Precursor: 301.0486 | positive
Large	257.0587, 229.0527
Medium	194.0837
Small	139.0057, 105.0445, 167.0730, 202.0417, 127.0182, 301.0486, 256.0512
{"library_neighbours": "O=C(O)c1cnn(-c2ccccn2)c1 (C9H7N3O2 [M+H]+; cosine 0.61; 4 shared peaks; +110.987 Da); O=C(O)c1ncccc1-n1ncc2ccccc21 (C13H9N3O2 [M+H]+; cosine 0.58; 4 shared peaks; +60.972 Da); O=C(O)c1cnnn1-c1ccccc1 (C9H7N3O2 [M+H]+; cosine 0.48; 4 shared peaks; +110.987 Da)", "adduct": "[M+H]+", "formula": "C14H9ClN4O2", "neutral_losses": "CO2 (carbon dioxide) to 257.0587", "rdbe": "12", "smiles": "O=C(O)c1nnn(-c2ccc(Cl)cc2)c1-c1ccncc1", "instrument": "Orbitrap ID-X", "collision_energy": "NCE 20%"}
